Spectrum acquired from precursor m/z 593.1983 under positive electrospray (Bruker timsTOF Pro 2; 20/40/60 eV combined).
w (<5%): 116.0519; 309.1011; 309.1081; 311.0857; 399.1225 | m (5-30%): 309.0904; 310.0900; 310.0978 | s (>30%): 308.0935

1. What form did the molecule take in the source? [2M+Na]+
2. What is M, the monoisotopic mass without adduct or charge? 285.1035
3. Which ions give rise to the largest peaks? 308.0935 C13H19NNaO4S+; 116.0519 C5H10NS+
4. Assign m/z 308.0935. C13H19NNaO4S+
5. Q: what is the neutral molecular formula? C13H19NO4S
6. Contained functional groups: sulfonamide, pyrrolidine, furan
7. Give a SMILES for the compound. c1cc(C)oc1C1CCCN1S(=O)(=O)C1CCOC1
